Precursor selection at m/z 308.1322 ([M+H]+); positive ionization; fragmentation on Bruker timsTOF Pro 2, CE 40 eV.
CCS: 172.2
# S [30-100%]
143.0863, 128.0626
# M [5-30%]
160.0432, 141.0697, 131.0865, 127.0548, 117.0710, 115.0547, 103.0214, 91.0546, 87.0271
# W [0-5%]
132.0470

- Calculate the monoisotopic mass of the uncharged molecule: 307.1242
- Which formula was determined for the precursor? C16H22NO3S+
- MS2 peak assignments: 143.0863 C11H11+; 128.0626 C10H8+; 115.0547 C9H7+
- Interpret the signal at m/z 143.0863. C11H11+
- Loss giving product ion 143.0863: C5H11NO3S
- Substructure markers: 91.0546 = benzyl/tropylium
- Elemental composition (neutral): C16H21NO3S
- RDBE: 7
- Functional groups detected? amide, alcohol, thioether, benzene ring
- Deduced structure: O=C(NCC1CCOC1c1ccccc1)C1(O)CCSC1
